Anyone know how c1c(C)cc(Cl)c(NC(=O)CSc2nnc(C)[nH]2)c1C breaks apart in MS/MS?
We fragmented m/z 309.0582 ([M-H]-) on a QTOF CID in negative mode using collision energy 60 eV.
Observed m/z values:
Big peaks (above 30% of base peak):
84.9993; 113.0055; 114.0133
Mid-size peaks (5-30%):
82.0413; 126.0146
Small peaks (below 5%):
154.0075
CCS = 172.3
